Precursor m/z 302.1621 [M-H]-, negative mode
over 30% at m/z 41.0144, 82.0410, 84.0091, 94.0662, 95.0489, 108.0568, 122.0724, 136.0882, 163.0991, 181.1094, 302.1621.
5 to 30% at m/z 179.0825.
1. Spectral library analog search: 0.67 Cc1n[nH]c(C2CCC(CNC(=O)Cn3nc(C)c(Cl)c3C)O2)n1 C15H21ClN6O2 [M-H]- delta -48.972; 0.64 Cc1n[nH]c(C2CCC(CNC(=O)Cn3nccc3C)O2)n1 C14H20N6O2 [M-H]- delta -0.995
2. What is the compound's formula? C15H21N5O2
3. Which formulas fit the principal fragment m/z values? 181.1094 C8H13N4O-; 163.0991 C8H11N4-; 122.0724 C6H8N3-; 94.0662 C6H8N-; 82.0410 C3H4N3-
4. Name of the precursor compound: 3,5-dimethyl-N-{[(2R,5S)-5-(3-methyl-1H-1,2,4-triazol-5-yl)oxolan-2-yl]methyl}-1H-pyrrole-2-carboxamide
5. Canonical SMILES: Cc1cc(C)c(C(=O)NCC2CCC(c3n[nH]c(C)n3)O2)[nH]1
6. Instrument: Orbitrap ID-X, MSn scans merged into one pseudo-MS2
7. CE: NCE 20/30/40/60 merged
